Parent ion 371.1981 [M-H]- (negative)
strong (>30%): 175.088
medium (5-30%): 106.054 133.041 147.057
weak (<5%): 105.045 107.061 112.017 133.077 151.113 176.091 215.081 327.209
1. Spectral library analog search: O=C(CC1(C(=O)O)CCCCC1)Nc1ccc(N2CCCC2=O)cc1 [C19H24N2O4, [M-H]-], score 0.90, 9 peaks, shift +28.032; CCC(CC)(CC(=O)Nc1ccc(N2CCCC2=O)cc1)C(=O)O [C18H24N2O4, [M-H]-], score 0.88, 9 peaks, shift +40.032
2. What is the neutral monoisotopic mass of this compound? 372.2049
3. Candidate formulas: C21H34ClFS (0.0 ppm), C21H28N2O4 (+1.3 ppm), C13H32N4O6S (+3.0 ppm), C21H28F4O (-6.1 ppm), C14H33FN4O2S2 (+6.7 ppm); 56 CHNOPSFCl formulas within 10 ppm
4. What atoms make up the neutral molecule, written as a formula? C21H28N2O4
5. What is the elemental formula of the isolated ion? C21H27N2O4-
6. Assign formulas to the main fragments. 215.081 C12H11N2O2-; 175.088 C10H11N2O-; 151.113 C10H15O-; 147.057 C8H7N2O-; 133.077 C8H9N2-; 133.041 C7H5N2O-; 106.054 C6H6N2-
7. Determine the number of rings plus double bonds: 9
8. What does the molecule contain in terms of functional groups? carboxylic acid; amide; lactam; benzene ring
9. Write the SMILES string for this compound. CC(CC(=O)O)(C(=O)Nc1ccc(N2CCCC2=O)cc1)C1CCCCC1
10. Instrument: Bruker timsTOF Pro 2
11. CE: 60 eV
12. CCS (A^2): 201.4
